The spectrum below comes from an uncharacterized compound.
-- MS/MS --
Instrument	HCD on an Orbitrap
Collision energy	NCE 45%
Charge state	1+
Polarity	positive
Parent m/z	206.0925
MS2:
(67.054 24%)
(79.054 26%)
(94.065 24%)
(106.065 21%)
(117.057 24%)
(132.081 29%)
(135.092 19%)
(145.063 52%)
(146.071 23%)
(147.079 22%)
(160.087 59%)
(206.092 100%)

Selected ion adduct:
[M+H]+
Neutral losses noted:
CH2O2 (formic acid (or H2O + CO)) to 160.087
Proposed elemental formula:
C10H11N3O2
Any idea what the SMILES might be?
CC(C)c1ccnc2cc(C(=O)O)nn12
